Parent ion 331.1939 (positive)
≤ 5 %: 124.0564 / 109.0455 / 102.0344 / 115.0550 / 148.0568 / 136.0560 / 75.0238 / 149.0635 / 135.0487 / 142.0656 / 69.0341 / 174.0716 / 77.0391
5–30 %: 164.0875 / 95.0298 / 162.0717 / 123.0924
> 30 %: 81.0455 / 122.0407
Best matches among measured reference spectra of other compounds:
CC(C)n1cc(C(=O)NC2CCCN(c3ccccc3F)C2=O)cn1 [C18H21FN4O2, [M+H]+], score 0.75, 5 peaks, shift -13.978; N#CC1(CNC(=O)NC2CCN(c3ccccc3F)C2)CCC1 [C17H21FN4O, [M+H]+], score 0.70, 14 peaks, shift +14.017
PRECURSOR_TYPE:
[M+H]+
Exact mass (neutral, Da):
330.1856
Molecular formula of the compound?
C18H23FN4O
Product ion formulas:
164.0875 C10H11FN+; 162.0717 C10H9FN+; 148.0568 C9H7FN+; 124.0564 C7H7FN+; 122.0407 C7H5FN+; 109.0455 C7H6F+; 102.0344 C7H4N+; 95.0298 C6H4F+
Diagnostic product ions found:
109.0455 = fluorobenzyl
Connectivity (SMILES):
CC(C)n1ccc(CNC(=O)C2CCN(c3ccccc3F)C2)n1
Identified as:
1-(2-fluorophenyl)-N-{[1-(propan-2-yl)-1H-pyrazol-3-yl]methyl}pyrrolidine-3-carboxamide
MS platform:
Bruker timsTOF Pro 2
Energy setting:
60 eV
CCS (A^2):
185.3
